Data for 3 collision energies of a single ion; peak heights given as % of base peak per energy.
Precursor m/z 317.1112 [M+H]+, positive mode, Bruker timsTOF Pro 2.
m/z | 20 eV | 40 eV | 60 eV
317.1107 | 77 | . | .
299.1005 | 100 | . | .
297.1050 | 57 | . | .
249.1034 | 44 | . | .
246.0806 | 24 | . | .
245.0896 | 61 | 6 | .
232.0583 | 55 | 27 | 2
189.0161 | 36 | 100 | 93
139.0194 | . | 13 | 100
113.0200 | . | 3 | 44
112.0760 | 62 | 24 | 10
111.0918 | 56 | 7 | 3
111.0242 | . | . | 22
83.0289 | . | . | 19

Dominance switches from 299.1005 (C14H14F3N2O2+) to 139.0194 (C7H4FO2+) across the collision energy range.
FORMULA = C14H15F3N2O3
SMILES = CN1CCN(C(=O)c2cc(OC(F)F)ccc2F)CCC1=O
